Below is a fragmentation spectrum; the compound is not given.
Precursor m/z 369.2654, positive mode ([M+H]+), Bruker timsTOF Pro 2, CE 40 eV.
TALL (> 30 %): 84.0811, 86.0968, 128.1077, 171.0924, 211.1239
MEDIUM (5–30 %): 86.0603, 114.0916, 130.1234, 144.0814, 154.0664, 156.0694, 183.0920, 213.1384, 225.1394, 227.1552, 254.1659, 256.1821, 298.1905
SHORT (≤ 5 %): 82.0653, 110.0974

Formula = C22H32N4O
Smiles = CN(CC(O)CN1Cc2cnn(-c3ccccc3)c2CC(C)(C)C1)C1CC1
Name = 1-[cyclopropyl(methyl)amino]-3-{7,7-dimethyl-1-phenyl-1H,4H,5H,6H,7H,8H-pyrazolo[4,3-c]azepin-5-yl}propan-2-ol
